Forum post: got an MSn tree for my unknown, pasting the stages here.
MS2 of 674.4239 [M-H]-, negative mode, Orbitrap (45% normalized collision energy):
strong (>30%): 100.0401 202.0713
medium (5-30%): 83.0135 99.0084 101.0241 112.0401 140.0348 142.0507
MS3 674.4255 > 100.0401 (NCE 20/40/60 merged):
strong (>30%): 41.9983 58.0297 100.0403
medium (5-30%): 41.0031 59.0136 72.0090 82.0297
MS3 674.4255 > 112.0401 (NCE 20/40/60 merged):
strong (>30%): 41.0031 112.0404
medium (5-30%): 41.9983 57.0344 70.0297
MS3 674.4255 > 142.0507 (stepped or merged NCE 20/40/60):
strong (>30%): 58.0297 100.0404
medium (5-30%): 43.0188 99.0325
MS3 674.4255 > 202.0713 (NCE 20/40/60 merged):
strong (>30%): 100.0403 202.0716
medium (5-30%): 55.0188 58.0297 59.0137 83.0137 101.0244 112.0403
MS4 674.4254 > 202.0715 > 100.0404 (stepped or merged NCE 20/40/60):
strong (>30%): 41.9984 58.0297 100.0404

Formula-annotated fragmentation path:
C38H60NO9- -(C34H54O7)-> C4H6NO2-
C38H60NO9- -(C33H54O7)-> C5H6NO2-
C38H60NO9- -(C32H52O6)-> C6H8NO3-
C38H60NO9- -(C30H48O4)-> C8H12NO5- -(C4H6O3)-> C4H6NO2-
1. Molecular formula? C38H61NO9
2. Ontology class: Lipids and lipid-like molecules > Prenol lipids > Terpene glycosides
3. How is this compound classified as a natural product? Terpenoids > Triterpenoids > Oleanane triterpenoids
4. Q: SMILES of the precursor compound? CC(=O)NC1C(OC2CCC3(C)C(CCC4(C)C3CC=C3C5CC(C)(C)CCC5(C(=O)O)C(O)CC34C)C2(C)C)OC(CO)C(O)C1O
